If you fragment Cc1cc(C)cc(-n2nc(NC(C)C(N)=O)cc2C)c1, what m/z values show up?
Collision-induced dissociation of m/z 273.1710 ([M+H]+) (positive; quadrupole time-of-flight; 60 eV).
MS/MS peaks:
intermediate: m/z 170.086
dominant: m/z 105.071 130.066 143.075 144.081 158.097 169.077
CCS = 169.2
